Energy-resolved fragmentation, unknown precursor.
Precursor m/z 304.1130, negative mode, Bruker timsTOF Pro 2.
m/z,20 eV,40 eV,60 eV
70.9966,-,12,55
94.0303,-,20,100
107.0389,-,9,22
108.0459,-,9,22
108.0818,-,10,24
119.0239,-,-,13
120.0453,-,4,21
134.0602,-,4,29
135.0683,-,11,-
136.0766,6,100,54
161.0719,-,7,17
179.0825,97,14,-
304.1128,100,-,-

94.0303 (C5H4NO-) becomes the base peak at high energy, while 304.1128 (C15H18N3O2S-) holds that role at low energy.
- Which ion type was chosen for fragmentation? [M-H]-
- Major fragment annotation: 179.0825 C9H11N2O2-, 161.0719 C9H9N2O-, 136.0766 C8H10NO-, 135.0683 C8H9NO-, 134.0602 C8H8NO-, 120.0453 C7H6NO-, 119.0239 C6H3N2O-, 108.0818 C7H10N-
- Which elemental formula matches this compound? C15H19N3O2S
- Predicted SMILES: Cc1nc(C)c(CNC(=O)c2cc(O)nc(C(C)C)c2)s1
